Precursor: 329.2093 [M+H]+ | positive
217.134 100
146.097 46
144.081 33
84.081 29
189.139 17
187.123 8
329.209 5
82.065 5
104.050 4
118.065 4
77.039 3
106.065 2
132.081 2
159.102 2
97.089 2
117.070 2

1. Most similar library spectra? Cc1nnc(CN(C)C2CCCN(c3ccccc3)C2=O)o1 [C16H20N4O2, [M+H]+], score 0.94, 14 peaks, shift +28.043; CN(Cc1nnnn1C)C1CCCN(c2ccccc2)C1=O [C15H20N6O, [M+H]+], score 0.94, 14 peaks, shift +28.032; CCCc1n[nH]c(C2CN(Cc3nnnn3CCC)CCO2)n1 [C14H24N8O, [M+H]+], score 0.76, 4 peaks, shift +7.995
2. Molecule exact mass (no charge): 328.2012
3. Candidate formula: C17H24N6O
4. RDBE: 9
5. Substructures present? lactam; tertiary amine; benzene ring
6. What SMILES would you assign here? CCCn1nnnc1CN(C)C1CCCN(c2ccccc2)C1=O
7. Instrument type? Bruker timsTOF Pro 2
8. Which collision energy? 20/40/60 eV combined
9. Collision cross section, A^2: 181.4
